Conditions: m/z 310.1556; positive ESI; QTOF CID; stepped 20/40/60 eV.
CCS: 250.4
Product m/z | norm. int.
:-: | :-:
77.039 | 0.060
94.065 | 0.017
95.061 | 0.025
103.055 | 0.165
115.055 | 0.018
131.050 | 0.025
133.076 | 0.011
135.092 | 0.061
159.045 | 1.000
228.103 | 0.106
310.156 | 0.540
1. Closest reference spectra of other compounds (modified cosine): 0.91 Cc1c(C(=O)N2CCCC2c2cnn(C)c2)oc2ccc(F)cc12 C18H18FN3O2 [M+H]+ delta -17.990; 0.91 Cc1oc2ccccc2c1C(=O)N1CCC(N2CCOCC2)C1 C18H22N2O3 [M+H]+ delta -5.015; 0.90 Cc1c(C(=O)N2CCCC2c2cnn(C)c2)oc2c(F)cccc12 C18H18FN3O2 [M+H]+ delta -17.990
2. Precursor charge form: [M+H]+
3. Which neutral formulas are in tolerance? C18H19N3O2 (+1.9 ppm), C8H20FN9OS (-4.0 ppm), C13H25FNO4P (-7.1 ppm); 27 CHNOPSFCl formulas within 10 ppm
4. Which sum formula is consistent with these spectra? C18H19N3O2
5. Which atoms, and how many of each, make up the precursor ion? C18H20N3O2+
6. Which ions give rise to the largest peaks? 228.103 C14H14NO2+, 159.045 C10H7O2+, 103.055 C8H7+
7. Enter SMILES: Cc1c(C(=O)N2CCCC2c2cnn(C)c2)oc2ccccc12
